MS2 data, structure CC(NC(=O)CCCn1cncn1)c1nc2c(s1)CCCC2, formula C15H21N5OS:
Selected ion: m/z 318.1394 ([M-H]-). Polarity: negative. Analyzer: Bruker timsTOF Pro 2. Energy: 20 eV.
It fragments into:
68.025[100%] C2H2N3-
138.038[9%] C7H8NS-
284.149[6%]
318.138[41%] C15H20N5OS-
CCS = 182.4
